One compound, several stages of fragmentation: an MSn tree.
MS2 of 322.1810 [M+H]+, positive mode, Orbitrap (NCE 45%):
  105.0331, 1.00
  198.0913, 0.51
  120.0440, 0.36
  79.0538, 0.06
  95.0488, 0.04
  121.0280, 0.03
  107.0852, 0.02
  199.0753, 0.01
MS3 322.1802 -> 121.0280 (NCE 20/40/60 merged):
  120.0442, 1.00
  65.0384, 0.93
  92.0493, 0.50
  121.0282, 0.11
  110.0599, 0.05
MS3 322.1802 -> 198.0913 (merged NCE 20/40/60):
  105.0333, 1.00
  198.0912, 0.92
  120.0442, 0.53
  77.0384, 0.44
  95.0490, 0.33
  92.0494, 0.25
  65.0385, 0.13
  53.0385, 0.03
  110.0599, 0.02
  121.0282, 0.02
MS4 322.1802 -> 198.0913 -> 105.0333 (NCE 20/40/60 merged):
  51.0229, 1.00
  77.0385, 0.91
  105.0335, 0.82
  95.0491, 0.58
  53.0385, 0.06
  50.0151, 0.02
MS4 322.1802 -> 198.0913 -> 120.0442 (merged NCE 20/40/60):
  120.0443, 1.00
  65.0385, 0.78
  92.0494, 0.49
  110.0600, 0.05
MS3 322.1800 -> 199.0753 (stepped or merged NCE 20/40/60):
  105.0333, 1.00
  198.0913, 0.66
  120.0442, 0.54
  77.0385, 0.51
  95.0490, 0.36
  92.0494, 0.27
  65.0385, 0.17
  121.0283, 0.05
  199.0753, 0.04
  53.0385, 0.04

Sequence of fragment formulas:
C21H24NO2+ -(C8H12O)-> C13H12NO+ -(C6H7N)-> C7H5O+
C21H24NO2+ -(C8H12O)-> C13H12NO+ -(C6H6)-> C7H6NO+
C21H24NO2+ -(C8H13N)-> C13H11O2+
{"formula": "C21H23NO2", "smiles": "O=C(CCC1CCCC1)Nc1ccc(C(=O)c2ccccc2)cc1"}
